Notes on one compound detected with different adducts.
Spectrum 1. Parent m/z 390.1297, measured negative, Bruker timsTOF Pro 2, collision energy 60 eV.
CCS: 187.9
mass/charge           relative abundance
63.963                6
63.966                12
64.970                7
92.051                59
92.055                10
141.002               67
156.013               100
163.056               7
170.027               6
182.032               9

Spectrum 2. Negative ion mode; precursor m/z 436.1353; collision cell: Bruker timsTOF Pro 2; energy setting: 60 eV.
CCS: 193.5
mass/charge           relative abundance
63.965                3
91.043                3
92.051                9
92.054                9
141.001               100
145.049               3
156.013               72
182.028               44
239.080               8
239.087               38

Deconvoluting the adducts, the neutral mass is 391.1370 from 390.1297 as [M-H]-; 391.1371 from 436.1353 as [M+HCOO]-.
FORMULA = C19H22FN3O3S
FRAGMENTS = from the [M-H]- precursor, 156.013 C6H6NO2S-, 141.002 C6H5O2S-, 92.055 C3H10NS-, 92.051 C6H6N-, 64.970 HO2S-
SMILES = c1(S(=O)(=O)N2CCCN(C(=O)NCc3cccc(F)c3)CC2)ccccc1
NAME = 4-(benzenesulfonyl)-N-[(3-fluorophenyl)methyl]-1,4-diazepane-1-carboxamide
